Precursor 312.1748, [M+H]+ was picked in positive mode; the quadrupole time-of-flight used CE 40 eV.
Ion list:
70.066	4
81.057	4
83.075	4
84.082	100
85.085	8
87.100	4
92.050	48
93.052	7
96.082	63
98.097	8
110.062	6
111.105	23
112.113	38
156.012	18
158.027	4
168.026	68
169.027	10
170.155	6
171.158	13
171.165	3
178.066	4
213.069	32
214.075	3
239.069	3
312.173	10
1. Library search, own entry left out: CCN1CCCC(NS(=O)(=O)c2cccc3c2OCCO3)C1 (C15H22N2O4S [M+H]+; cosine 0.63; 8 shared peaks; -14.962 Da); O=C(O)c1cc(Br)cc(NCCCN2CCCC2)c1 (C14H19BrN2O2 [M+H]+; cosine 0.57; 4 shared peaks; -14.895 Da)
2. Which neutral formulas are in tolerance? C15H22F5N (+0.9 ppm), C15H25N3O2S (+2.5 ppm), C17H26ClNO2 (+7.4 ppm), C8H22FN9OS (+7.4 ppm); 24 CHNOPSFCl formulas within 10 ppm
3. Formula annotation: C15H25N3O2S
4. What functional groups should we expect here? tertiary amine; sulfonamide; pyridine; pyrrolidine
5. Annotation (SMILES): CCN(CCCN1CCCC1)S(=O)(=O)c1cnccc1C
